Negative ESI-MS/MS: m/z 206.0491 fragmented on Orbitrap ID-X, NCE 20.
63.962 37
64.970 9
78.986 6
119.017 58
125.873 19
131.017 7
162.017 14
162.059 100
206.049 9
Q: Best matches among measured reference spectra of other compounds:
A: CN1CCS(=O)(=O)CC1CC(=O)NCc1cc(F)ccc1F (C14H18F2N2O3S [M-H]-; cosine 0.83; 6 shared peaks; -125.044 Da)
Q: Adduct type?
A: [M-H]-
Q: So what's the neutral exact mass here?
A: 207.0565
Q: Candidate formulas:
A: C10H10ClN3 (+0.2 ppm), C7H13NO4S (-0.7 ppm), C5H7F2N5O2 (-2.0 ppm), C6H11FN3O2P (-4.4 ppm); 5 CHNOPSFCl formulas within 5 ppm
Q: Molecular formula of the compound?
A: C7H13NO4S
Q: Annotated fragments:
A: 162.059 C6H12NO2S-; 131.017 C5H7O2S-; 119.017 C4H7O2S-; 64.970 HO2S-; 63.962 O2S-
Q: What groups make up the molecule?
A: carboxylic acid; sulfone; tertiary amine
Q: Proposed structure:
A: O=S1(=O)CCN(C)C(CC(=O)O)C1
